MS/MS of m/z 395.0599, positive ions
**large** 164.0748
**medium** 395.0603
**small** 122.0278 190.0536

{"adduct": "[M+H]+", "neutral_mass": "394.0521", "formula": "C15H20Cl2N2O4S", "rdbe": "6", "groups": "sulfone; urea; benzene ring; aryl chloride", "smiles": "CC1CCN(C(=O)NCCOc2ccc(Cl)c(Cl)c2)CCS1(=O)=O", "instrument": "Bruker timsTOF Pro 2", "collision_energy": "20 eV", "ccs": "186.3"}
